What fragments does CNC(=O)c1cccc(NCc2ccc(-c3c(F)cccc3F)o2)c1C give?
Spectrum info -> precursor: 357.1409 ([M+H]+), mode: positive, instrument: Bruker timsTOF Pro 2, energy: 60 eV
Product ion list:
193.047: 83; 165.051: 39; 164.044: 100; 145.046: 84; 141.016: 77
139.036: 12; 125.039: 12; 115.055: 14
Collision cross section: 180.1
